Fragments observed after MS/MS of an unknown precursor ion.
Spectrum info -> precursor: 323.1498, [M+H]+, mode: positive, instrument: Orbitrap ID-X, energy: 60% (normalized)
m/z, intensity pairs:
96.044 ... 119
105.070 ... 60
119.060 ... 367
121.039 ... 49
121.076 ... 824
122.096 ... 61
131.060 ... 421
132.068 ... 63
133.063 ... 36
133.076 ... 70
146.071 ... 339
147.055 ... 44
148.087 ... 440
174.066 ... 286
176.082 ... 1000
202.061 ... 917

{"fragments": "202.061 C10H8N3O2+, 176.082 C9H10N3O+, 121.076 C7H9N2+", "formula": "C18H18N4O2", "groups": "urea; benzene ring; pyridine; pyrimidine", "smiles": "Cc1cccc(NC(=O)Nc2c(C)nc3ccccn3c2=O)c1C"}
